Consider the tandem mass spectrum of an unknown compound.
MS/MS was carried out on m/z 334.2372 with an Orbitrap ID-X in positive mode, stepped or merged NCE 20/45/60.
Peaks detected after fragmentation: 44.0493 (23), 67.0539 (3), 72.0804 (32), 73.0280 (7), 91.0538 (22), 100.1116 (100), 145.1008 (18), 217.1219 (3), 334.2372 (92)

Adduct [M+H]+ -> M = 334.2372 - 1.0073 = 333.2299 Da
7 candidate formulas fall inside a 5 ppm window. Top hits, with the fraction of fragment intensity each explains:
C15H32ClN5O +1.2 ppm, 78%
C20H31NO3 -1.4 ppm, 100%
C14H32N5O2P +1.7 ppm, 80%
C13H28FN7O2 +3.2 ppm, 81%
C17H32FNO4 -4.8 ppm, 80%
Fragment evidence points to C20H31NO3; deviation -1.4 ppm, 6 rings plus double bonds.
Subformula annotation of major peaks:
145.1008 C11H13+, loss of C9H19NO3
100.1116 C6H14N+, loss of C14H18O3
91.0538 C7H7+, loss of C13H25NO3
73.0280 C3H5O2+, loss of C17H27NO
72.0804 C4H10N+, loss of C16H22O3
67.0539 C5H7+, loss of C15H25NO3
44.0493 C2H6N+, loss of C18H26O3
Observed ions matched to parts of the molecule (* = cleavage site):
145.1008 *C1(c2ccccc2)CCCC1
100.1116 *CCN(CC)CC
72.0804 *N(CC)CC
67.0539 *C1(*)CCCC1
The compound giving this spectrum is carbetapentane, C20H31NO3, SMILES CCN(CC)CCOCCOC(=O)C1(c2ccccc2)CCCC1.
